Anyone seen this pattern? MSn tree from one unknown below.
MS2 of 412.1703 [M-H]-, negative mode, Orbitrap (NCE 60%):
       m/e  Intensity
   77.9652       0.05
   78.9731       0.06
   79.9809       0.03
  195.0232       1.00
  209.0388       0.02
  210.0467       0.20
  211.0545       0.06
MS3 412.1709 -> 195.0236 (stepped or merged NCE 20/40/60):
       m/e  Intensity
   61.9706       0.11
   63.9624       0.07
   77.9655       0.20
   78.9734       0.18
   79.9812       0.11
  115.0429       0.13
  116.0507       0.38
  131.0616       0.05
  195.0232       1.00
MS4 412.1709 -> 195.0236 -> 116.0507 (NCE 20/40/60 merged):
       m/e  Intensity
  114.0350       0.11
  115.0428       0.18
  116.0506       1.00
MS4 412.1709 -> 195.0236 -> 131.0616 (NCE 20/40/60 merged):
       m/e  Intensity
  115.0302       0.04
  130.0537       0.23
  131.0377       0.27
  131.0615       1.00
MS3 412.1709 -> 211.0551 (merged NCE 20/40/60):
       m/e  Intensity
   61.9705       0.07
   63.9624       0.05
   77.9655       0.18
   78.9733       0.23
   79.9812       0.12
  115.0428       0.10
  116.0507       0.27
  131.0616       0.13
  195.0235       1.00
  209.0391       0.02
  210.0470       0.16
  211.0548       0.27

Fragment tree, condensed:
C22H26N3O3S- -(C14H19NO)-> C8H7N2O2S- -(HNO2S)-> C8H6N-
{"formula": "C22H27N3O3S", "smiles": "S(N)(=O)(=O)c1ccc2c(c1)CC(C)N2C(=O)CN1CCCc2c(C)cc(C)cc21"}
